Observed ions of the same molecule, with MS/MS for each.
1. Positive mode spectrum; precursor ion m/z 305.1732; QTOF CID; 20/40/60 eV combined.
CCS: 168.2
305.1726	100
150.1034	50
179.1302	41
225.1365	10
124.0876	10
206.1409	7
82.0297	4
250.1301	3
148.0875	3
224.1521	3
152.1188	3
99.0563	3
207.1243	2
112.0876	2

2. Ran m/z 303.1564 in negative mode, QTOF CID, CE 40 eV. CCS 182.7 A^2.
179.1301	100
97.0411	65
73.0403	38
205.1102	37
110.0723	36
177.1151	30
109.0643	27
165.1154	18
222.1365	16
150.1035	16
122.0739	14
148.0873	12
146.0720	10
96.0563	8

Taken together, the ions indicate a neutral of 304.1659 from 305.1732 as [M+H]+; 304.1637 from 303.1564 as [M-H]-.
FORMULA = C14H20N6O2
FRAGMENTS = from the [M-H]- precursor, 205.1102 C10H13N4O-; 179.1301 C9H15N4-; 110.0723 C5H8N3-; 97.0411 C4H5N2O-; 73.0403 C2H5N2O-
NAME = 2-({2-ethyl-5H,6H,7H,8H-[1,2,4]triazolo[1,5-a]pyridin-6-yl}amino)-N-(3-methyl-1,2-oxazol-5-yl)acetamide
SMILES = CCc1nc2n(n1)CC(NCC(=O)Nc1cc(C)no1)CC2
